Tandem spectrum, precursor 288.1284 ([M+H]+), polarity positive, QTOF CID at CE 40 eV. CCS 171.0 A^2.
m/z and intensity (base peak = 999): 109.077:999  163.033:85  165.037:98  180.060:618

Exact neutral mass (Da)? 287.1205
Formula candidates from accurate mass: C8H16F3N5O3 (+2.1 ppm), C14H17N5S (+2.3 ppm), C11H15F2N5O2 (+6.1 ppm); 26 CHNOPSFCl formulas within 10 ppm
Chemical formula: C14H17N5S
Formula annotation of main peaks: 180.060 C8H10N3S+, 165.037 C7H7N3S+, 163.033 C8H7N2S+, 109.077 C6H9N2+
Structure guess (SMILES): CCc1cc2c(NCc3[nH]nc(C)c3C)ncnc2s1
